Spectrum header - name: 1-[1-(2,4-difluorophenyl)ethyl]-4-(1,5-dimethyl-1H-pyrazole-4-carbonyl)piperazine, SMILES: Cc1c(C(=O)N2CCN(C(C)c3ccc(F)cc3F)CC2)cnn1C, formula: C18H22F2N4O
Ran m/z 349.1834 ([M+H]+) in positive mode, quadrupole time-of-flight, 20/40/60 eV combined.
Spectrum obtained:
- +++ (30-100%): 123.056 [C6H7N2O+] 141.052 [C8H7F2+]
- ++ (5-30%): 101.039 [C8H5+] 121.046 209.140 [C10H17N4O+] 349.185 [C18H23F2N4O+]
CCS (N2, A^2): 185.0
